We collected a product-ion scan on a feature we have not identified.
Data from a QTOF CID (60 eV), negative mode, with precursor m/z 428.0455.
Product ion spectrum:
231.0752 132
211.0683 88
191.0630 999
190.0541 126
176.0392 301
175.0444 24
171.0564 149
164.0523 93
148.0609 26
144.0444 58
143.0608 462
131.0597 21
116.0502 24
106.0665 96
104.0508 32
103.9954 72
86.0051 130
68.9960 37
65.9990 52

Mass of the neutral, [M-H]- basis: 428.0455 + 1.0073 = 429.0528 Da
formula_candidates=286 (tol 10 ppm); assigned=C18H15ClF3N3O2S; error=+0.5 ppm; rdbe=11
Assign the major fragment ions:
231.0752 C10H10F3N2O-, loss of C8H4ClNOS
211.0683 C10H9F2N2O-, loss of C8H5ClFNOS
144.0444 C9H6NO-, loss of C9H8ClF3N2OS
143.0608 C9H7N2-, loss of C9H7ClF3NO2S
106.0665 C7H8N-, loss of C11H6ClF3N2O2S
103.9954 C3F2NO-, loss of C15H14ClFN2OS
86.0051 C3HFNO-, loss of C15H13ClF2N2OS
Portions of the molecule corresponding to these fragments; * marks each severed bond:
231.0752 *Nc1cc(C(=O)NCC(F)(F)F)ccc1C
106.0665 *Nc1cc(*)ccc1C
Our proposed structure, Cc1ccc(C(=O)NCC(F)(F)F)cc1NCc1cnoc1-c1ccc(Cl)s1, matches the formula C18H15ClF3N3O2S.
